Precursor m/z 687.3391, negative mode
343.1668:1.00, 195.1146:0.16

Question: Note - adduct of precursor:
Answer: [2M-H]-
Question: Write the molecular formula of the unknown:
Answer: C19H24N2O4
Question: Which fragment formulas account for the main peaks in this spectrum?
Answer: 343.1668 C19H23N2O4-; 195.1146 C10H15N2O2-
Question: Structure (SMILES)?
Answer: C1(C(=O)N2CCCC(C(=O)NCC(C(=O)O)c3ccccc3)C2)CC1
Question: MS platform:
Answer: Bruker timsTOF Pro 2
Question: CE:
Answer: 20 eV
Question: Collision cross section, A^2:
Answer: 260.4
